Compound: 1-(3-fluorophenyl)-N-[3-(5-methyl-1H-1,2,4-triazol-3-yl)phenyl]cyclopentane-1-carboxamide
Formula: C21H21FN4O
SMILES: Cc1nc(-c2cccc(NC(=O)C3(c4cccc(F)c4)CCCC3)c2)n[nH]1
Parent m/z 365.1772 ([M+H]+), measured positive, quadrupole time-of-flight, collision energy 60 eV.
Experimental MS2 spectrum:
msms <- data.frame(masses = c(83.030, 109.046, 119.061, 135.061, 147.080, 158.072, 163.093, 174.091, 175.099),
  heights = c(4, 100, 2, 3, 10, 2, 3, 7, 5),
  ann = c(NA, "C7H6F+", NA, "C9H8F+", NA, NA, "C11H12F+", "C11H12NO+", NA))
CCS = 198.8
